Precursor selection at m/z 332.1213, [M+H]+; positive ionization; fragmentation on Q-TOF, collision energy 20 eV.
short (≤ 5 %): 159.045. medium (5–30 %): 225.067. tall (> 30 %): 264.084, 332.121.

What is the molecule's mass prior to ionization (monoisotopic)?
331.1132
Molecular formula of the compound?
C17H15F2N3O2
Annotated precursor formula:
C17H16F2N3O2+
Enter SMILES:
O=C(c1oc2ccccc2c1Cn1cccn1)N1CC(F)C(F)C1
